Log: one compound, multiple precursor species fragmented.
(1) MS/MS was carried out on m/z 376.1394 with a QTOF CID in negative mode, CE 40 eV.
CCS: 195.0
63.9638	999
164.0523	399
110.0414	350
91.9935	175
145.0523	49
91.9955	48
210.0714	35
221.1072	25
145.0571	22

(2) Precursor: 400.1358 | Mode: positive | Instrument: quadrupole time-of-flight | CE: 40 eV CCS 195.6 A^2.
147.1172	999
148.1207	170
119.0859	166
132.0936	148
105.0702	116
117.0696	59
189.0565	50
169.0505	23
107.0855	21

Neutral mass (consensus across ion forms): 377.1467 from 376.1394 as [M-H]-; 377.1466 from 400.1358 as [M+Na]+
Question: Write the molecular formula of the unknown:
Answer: C20H24FNO3S
Question: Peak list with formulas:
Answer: from the [M+Na]+ precursor, 147.1172 C11H15+; 132.0936 C10H12+; 119.0859 C9H11+; 117.0696 C9H9+
Question: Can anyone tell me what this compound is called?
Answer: 2-[(4-tert-butylphenyl)methanesulfonyl]-N-(2-fluorophenyl)propanamide
Question: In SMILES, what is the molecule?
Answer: CC(C(=O)Nc1ccccc1F)S(=O)(=O)Cc1ccc(C(C)(C)C)cc1
